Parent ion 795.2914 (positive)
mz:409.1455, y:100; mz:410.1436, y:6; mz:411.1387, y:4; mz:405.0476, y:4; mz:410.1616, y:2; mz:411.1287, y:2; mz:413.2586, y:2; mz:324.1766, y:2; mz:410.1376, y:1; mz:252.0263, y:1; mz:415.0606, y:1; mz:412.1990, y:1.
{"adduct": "[2M+Na]+", "formula": "C18H22N6O2S", "instrument": "Bruker timsTOF Pro 2", "collision_energy": "20/40/60 eV combined"}
